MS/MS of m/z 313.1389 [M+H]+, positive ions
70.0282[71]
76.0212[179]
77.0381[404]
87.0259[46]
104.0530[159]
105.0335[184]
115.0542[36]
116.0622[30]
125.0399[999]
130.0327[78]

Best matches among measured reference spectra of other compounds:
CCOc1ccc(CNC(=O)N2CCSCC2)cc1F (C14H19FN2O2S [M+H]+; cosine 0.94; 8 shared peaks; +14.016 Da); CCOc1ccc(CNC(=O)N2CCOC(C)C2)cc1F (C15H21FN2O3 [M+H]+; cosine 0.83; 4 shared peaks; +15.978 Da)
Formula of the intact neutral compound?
C15H21FN2O2S
SMILES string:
CC(C)Oc1ccc(CNC(=O)N2CCSCC2)cc1F
Chemical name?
N-{[3-fluoro-4-(propan-2-yloxy)phenyl]methyl}thiomorpholine-4-carboxamide
Which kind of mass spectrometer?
Bruker timsTOF Pro 2
Which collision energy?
60 eV
CCS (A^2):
179.1
